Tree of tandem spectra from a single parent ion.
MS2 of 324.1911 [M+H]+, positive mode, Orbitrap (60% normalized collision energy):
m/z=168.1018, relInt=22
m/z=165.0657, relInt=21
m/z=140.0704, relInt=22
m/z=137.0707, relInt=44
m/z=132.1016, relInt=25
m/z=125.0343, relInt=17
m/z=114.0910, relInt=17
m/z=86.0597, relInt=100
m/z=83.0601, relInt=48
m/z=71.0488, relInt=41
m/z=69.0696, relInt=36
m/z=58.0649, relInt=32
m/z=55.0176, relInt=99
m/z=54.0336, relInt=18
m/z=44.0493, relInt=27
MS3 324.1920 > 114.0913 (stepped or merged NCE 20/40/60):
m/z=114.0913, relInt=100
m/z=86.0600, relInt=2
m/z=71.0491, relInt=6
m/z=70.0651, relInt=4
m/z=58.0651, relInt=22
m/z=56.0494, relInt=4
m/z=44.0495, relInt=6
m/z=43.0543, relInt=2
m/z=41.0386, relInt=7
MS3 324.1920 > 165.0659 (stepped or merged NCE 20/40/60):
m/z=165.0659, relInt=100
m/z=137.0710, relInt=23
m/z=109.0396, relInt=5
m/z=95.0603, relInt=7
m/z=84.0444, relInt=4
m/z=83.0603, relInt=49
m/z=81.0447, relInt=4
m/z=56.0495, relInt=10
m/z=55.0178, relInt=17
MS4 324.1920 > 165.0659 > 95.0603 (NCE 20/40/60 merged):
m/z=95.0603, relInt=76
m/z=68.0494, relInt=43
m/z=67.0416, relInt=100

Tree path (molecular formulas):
C16H26N3O4+ -(C10H14N2O3)-> C6H12NO+
C16H26N3O4+ -(C8H17NO2)-> C8H9N2O2+ -(C3H2O2)-> C5H7N2+
FORMULA: C16H25N3O4
SMILES: O=C(CCc1nc(C2CCCC2)no1)N1CCOCC1CCO
